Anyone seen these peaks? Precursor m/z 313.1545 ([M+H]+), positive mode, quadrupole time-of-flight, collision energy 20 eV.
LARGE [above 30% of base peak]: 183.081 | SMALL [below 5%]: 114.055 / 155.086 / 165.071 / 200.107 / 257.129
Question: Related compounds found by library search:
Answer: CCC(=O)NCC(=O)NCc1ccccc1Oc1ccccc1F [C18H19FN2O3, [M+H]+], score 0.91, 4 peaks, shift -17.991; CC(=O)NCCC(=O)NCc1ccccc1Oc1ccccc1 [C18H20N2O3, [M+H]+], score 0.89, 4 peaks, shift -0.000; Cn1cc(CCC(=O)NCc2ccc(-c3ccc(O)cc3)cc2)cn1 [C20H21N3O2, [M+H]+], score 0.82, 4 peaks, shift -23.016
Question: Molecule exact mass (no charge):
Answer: 312.1474
Question: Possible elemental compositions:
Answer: C18H20N2O3 (-0.5 ppm), C15H24ClF3O (+1.4 ppm), C13H21ClN6O (+2.2 ppm), C11H17FN8O2 (+4.4 ppm), C8H21FN8O2S (-6.4 ppm); 37 CHNOPSFCl formulas within 10 ppm
Question: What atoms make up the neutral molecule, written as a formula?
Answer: C18H20N2O3
Question: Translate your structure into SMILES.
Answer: CCC(=O)NCC(=O)NCc1ccccc1Oc1ccccc1
Question: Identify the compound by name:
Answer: N-({[(2-phenoxyphenyl)methyl]carbamoyl}methyl)propanamide
